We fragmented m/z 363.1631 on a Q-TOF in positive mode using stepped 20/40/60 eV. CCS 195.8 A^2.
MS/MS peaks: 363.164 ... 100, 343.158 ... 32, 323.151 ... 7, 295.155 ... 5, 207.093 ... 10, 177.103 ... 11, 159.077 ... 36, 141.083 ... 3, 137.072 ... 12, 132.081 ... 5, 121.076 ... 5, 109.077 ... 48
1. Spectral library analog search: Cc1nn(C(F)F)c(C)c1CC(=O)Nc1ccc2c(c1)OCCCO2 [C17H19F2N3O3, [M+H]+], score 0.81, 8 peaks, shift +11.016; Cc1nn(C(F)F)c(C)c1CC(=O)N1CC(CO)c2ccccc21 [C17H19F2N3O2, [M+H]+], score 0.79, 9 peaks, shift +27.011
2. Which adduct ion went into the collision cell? [M+H]+
3. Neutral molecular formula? C18H20F2N4O2
4. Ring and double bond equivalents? 10
5. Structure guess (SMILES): Cc1nn(C(F)F)c(C)c1CC(=O)Nc1ccc2c(c1)CCCC(=O)N2
